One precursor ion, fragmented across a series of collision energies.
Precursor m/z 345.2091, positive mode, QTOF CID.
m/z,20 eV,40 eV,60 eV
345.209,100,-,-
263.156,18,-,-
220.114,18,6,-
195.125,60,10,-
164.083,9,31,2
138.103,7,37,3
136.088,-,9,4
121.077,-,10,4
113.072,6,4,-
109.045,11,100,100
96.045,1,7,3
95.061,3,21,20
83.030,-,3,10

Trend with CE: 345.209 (C19H26FN4O+) dominant early, 109.045 (C7H6F+) dominant late.
- Which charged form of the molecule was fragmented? [M+H]+
- Top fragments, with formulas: 263.156 C15H20FN2O+; 220.114 C13H15FNO+; 195.125 C9H15N4O+; 164.083 C8H10N3O+; 109.045 C7H6F+; 95.061 C5H7N2+
- Formula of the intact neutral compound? C19H25FN4O
- Resolved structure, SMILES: CC(CCc1ccccc1F)NC1CC(=O)N(C)C1c1ccnn1C
- What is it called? (4R,5R)-4-{[4-(2-fluorophenyl)butan-2-yl]amino}-1-methyl-5-(1-methyl-1H-pyrazol-5-yl)pyrrolidin-2-one
